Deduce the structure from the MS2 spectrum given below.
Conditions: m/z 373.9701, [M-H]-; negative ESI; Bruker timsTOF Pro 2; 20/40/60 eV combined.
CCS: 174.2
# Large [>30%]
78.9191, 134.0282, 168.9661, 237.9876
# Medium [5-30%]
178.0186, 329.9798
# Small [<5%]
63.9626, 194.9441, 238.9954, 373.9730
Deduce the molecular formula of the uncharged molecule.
C13H14BrNO5S
2D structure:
O=C(O)C1CS(=O)(=O)CCN1C(=O)Cc1ccc(Br)cc1
